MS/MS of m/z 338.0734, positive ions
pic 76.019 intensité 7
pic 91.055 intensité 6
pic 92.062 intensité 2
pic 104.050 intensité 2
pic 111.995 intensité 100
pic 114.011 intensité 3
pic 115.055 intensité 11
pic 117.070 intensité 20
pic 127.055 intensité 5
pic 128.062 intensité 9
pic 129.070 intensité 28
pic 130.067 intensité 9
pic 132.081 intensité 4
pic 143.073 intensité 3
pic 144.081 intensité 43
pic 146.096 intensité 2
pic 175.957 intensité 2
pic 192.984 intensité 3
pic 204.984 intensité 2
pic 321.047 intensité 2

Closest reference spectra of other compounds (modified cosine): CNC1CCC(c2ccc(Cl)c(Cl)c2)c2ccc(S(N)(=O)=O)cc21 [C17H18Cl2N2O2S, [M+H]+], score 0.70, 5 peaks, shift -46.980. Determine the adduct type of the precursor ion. [M+H]+. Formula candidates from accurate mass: C15H16ClN3O2S (+2.8 ppm), C12H20Cl2F3NS (+4.6 ppm), C8H16ClF3N5O2P (-6.2 ppm), C9H21ClNO8P (-9.5 ppm); 96 CHNOPSFCl formulas within 10 ppm. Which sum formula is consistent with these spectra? C15H16ClN3O2S. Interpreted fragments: 144.081 C10H10N+, 129.070 C10H9+, 117.070 C9H9+, 115.055 C9H7+, 111.995 C5H3ClN+. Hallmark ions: 91.055 = benzyl/tropylium. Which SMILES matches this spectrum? NC1CN(S(=O)(=O)c2cncc(Cl)c2)CC1c1ccccc1. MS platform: Bruker timsTOF Pro 2. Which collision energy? 40 eV. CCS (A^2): 182.6.
